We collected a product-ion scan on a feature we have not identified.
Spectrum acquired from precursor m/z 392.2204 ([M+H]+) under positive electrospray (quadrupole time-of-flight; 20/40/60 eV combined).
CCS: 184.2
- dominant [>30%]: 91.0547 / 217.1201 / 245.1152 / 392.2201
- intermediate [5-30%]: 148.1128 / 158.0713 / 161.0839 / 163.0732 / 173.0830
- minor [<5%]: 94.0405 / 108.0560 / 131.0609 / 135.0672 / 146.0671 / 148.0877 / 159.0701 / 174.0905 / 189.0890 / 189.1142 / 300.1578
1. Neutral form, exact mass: 391.2121
2. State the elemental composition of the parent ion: C21H26N7O+
3. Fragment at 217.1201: C10H13N6+
4. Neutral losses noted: C7H8 (toluene) to 300.1578
5. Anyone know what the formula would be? C21H25N7O
6. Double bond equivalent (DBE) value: 13
7. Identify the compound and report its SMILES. Cn1nnc2c(N3CCC(C(=O)N(Cc4ccccc4)C4CC4)CC3)ncnc21
